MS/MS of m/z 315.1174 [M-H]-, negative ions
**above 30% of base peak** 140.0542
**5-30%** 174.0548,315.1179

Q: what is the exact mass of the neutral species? 316.1245
What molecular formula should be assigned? C17H20N2O2S
SMILES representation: CC(C)Cc1ncc(C(=O)N2CCCc3cccc(O)c32)s1
Instrument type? Bruker timsTOF Pro 2
CE: 20 eV
Collision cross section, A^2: 176.2
